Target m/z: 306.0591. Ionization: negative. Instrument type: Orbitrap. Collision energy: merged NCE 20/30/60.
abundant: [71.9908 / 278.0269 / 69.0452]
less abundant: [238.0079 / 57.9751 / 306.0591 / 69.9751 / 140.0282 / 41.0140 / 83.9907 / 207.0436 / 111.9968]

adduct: [M-H]-
candidate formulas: C13H14ClN5S (+1.7 ppm), C7H18FN3O5S2 (-2.7 ppm), C8H19FNO6PS (+2.9 ppm), C15H14FNO3S (-4.8 ppm); 30 CHNOPSFCl formulas within 5 ppm
formula: C13H14ClN5S
fragments: 278.0269 C11H9ClN5S-, 238.0079 C9H7ClN4S-, 207.0436 C9H8ClN4-, 140.0282 C5H6N3S-, 71.9908 C2H2NS-, 69.9751 C2NS-
smiles: Clc1ccc(NCc2nnc(SCC#N)n2CC)cc1
